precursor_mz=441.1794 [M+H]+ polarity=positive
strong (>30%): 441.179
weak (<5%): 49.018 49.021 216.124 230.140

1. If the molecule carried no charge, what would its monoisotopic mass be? 440.1728
2. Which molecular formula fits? C22H25ClN6O2
3. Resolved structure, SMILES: C1CN(C(=O)COc2ccc(Cl)cc2)CCN1c1cc(-n2nc(C)cc2C)nc(C)n1
4. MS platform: Orbitrap ID-X
5. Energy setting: NCE 20
